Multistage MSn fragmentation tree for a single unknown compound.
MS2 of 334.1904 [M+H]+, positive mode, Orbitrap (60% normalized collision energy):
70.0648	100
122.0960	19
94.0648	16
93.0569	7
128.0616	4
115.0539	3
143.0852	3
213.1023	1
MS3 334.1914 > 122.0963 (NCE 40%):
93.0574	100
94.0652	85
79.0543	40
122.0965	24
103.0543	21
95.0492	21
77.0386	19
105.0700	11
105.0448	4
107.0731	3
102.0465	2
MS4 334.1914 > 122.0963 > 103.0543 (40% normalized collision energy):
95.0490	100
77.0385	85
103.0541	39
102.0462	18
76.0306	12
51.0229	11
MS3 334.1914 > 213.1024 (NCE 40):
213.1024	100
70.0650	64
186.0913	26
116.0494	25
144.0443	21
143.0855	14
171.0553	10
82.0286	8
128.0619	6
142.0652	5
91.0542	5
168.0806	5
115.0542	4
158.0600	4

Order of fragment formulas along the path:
C21H24N3O+ -(C13H12N2O)-> C8H12N+ -(H5N)-> C8H7+
C21H24N3O+ -(C8H11N)-> C13H13N2O+
FORMULA	C21H23N3O
SMILES	CCc1ccc(NC(=O)N2CCCC2C(C#N)c2ccccc2)cc1
